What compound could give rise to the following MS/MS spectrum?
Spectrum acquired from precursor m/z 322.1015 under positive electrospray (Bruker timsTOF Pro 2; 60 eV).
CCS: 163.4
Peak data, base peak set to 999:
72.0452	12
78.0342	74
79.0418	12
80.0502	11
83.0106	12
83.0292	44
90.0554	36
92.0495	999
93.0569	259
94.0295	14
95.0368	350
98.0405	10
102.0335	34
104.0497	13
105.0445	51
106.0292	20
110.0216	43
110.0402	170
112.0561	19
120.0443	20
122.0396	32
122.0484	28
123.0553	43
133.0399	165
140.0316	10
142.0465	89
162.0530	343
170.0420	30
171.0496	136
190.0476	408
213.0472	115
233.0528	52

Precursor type [M+H]+; M(neutral) = 322.1015 - 1.0073 = 321.0942 Da.
Of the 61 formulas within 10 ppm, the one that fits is C12H14F3N3O4 (+1.8 ppm, RDBE 6).
Sub-formulas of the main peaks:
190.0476 C8H7F3NO+, loss of C4H8N2O3
162.0530 C7H7F3N+, loss of C5H8N2O4
95.0368 C5H5NO+, loss of C7H10F3N2O3
93.0569 C6H7N+, loss of C6H8F3N2O4
92.0495 C6H6N+, loss of C6H9F3N2O4
Substructure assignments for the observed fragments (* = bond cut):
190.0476 *Cc1cccnc1OCC(F)(F)F
95.0368 *Oc1ncccc1*
93.0569 *Cc1cccnc1*
92.0495 *Cc1cccnc1*
Result: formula C12H14F3N3O4, SMILES O=C(O)CCNC(=O)NCc1cccnc1OCC(F)(F)F
